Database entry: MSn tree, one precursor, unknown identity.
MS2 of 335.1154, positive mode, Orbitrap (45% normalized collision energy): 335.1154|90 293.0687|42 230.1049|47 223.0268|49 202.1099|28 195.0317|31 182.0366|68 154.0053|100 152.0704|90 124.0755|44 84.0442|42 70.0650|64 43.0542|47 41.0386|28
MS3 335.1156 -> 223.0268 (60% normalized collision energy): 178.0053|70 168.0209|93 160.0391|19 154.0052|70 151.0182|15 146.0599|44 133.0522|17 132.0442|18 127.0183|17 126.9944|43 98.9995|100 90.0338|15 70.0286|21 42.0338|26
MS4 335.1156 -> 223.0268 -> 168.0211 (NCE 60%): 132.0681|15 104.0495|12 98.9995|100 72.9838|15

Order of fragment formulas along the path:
C17H20ClN2O3+ -(C7H12O)-> C10H8ClN2O2+ -(C2HNO)-> C8H7ClNO+
Which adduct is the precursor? [M+H]+. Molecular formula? C17H19ClN2O3. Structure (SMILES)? c1ccc2c(c1Cl)OC(C)CN2C(=O)c1oc(C(C)C)nc1C.
